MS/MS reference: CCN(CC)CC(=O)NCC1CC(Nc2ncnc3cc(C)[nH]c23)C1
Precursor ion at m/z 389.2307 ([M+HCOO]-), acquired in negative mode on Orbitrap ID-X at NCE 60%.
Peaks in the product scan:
large (>30%) at m/z 147.0669 [C7H7N4-] / 213.1138 [C12H13N4-].
medium (5-30%) at m/z 41.9981 [CNO-] / 101.0715 [C4H9N2O-] / 105.0453 [C6H5N2-] / 129.1027 [C6H13N2O-] / 146.0591 [C7H6N4-] / 173.0825 [C9H9N4-].
small (<5%) at m/z 44.9977.
